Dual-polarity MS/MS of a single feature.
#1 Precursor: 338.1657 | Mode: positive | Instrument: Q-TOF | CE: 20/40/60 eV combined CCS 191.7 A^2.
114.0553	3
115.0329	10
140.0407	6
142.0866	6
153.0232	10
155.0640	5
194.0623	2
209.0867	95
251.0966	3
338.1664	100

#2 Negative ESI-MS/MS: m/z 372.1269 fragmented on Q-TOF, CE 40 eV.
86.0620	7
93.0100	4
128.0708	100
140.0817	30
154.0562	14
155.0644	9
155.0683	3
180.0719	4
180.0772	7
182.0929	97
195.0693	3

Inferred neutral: 337.1584 from 338.1657 as [M+H]+; 337.1575 from 372.1269 as [M+Cl]-
- Deduce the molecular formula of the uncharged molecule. C15H23N5O2S
- Can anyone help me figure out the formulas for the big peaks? from the [M+Cl]- precursor, 128.0708 C6H10NO2-, 86.0620 C4H8NO-
- Identify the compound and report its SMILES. CC(C)(C)c1cn2nc(NCCC(=O)N3CCOCC3)sc2n1
- What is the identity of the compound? 3-({6-tert-butylimidazo[2,1-b][1,3,4]thiadiazol-2-yl}amino)-1-(morpholin-4-yl)propan-1-one
